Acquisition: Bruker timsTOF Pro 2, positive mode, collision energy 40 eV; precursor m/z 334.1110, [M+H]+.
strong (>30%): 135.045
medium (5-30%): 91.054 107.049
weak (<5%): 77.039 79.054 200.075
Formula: C17H19NO4S
Fragments: 135.045 C8H7O2+, 107.049 C7H7O+, 91.054 C7H7+, 77.039 C6H5+
Smiles: Cc1ccc(O)c(C(=O)NCCS(=O)(=O)Cc2ccccc2)c1
